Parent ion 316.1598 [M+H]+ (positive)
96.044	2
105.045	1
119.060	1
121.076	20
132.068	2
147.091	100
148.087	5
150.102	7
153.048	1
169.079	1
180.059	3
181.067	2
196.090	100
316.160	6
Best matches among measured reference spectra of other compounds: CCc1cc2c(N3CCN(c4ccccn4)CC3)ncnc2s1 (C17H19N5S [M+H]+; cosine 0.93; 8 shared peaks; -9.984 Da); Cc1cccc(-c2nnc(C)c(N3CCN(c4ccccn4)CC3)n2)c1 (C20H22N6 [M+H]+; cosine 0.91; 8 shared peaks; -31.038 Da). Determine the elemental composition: C16H21N5S. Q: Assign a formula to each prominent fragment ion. 196.090 C9H14N3S+, 150.102 C8H12N3+, 148.087 C8H10N3+, 147.091 C9H11N2+, 121.076 C7H9N2+. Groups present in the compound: thioether, pyridine, piperazine, pyrimidine. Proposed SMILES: CSc1nc(C)c(C)c(N2CCN(c3ccccn3)CC2)n1. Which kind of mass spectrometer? Orbitrap ID-X. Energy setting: NCE 45.
